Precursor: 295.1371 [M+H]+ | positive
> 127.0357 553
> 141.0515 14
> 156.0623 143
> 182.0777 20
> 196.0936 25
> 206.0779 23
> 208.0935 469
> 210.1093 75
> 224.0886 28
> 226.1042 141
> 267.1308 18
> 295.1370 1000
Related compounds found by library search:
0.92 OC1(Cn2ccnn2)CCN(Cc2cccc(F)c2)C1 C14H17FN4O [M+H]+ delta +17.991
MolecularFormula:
C14H16F2N4O
Assign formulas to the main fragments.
208.0935 C12H12F2N+; 156.0623 C8H8F2N+; 127.0357 C7H5F2+
Proposed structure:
OC1(Cn2ccnn2)CCN(Cc2c(F)cccc2F)C1
Which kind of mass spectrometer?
Bruker timsTOF Pro 2
Collision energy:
20 eV
Collision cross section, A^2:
160.6
